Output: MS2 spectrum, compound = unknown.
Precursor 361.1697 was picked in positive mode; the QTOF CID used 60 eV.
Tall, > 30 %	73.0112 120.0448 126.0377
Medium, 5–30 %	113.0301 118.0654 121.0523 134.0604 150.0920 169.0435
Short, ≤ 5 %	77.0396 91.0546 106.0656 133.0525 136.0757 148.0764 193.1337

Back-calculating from [M+H]+, 361.1697 - 1.0073 yields a neutral mass of 360.1624 Da.
Got 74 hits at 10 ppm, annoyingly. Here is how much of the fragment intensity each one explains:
C18H24N4O2S +1.2 ppm, 100%
C15H25FN4O3S -2.0 ppm, 100%
C16H29N2O3PS -3.4 ppm, 100%
C17H29ClN2O2S -3.9 ppm, 100%
C11H21FN10OS +5.5 ppm, 100%
Rather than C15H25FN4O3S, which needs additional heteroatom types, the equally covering C18H24N4O2S is selected (+1.2 ppm, RDBE 9).
Consistent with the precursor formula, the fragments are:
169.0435 C7H9N2OS+, loss of C11H16N2O
150.0920 C9H12NO+, loss of C9H13N3OS
136.0757 C8H10NO+, loss of C10H15N3OS
134.0604 C8H8NO+, loss of C10H17N3OS
126.0377 C6H8NS+, loss of C12H17N3O2
120.0448 C7H6NO+, loss of C11H19N3OS
118.0654 C8H8N+, loss of C10H17N3O2S
113.0301 C5H7NS+, loss of C13H18N3O2
91.0546 C7H7+, loss of C11H18N4O2S
Product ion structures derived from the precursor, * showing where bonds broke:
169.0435 *C(=O)NCCc1ncc(C)s1
126.0377 *CCc1ncc(C)s1
120.0448 *N(*)c1ccccc1OC
113.0301 *Cc1ncc(C)s1
In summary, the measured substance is COc1ccccc1N1CCN(C(=O)NCCc2ncc(C)s2)CC1, of composition C18H24N4O2S.
